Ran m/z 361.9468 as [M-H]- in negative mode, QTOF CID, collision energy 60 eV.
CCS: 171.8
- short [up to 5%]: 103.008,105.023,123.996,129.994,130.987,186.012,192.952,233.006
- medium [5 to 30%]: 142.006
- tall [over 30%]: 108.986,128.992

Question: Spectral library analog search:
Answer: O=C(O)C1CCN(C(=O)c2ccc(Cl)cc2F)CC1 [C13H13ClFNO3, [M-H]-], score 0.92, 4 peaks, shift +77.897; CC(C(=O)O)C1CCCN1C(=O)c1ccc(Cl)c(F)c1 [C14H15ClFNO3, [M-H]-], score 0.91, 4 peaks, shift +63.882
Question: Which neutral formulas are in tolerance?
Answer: C10H2ClF3N5O3P (+1.3 ppm), C13H8Cl2FNO4S (+1.6 ppm), C11H10Cl2F3NOS2 (+2.2 ppm); 97 CHNOPSFCl formulas within 10 ppm
Question: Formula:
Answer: C13H8Cl2FNO4S
Question: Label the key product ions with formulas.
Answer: 142.006 C6H5ClNO-; 128.992 C6H3ClF-; 123.996 C6H3ClN-
Question: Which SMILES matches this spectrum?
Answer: O=S(=O)(Nc1cc2c(cc1Cl)OCO2)c1ccc(Cl)cc1F
Question: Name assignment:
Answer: 4-chloro-N-(6-chloro-1,3-dioxaindan-5-yl)-2-fluorobenzene-1-sulfonamide
